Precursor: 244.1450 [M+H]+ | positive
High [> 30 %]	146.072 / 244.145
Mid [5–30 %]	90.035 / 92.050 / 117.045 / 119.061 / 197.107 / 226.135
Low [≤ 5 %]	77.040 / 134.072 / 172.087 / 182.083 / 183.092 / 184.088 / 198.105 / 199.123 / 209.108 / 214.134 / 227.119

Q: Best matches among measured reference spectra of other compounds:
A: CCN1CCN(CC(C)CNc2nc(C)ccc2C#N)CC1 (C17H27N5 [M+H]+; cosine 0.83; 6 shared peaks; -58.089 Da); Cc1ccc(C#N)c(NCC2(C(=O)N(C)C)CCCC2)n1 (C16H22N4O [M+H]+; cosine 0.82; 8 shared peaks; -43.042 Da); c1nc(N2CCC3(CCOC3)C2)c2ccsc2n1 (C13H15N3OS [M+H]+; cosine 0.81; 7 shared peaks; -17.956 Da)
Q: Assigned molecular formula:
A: C14H17N3O
Q: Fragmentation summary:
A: 146.072 C8H8N3+; 119.061 C7H7N2+; 117.045 C7H5N2+
Q: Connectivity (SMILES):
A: Cc1ccc(C#N)c(N2CCC3(CCOC3)C2)n1
Q: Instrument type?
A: Bruker timsTOF Pro 2
Q: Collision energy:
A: 20/40/60 eV combined
Q: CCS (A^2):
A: 160.0
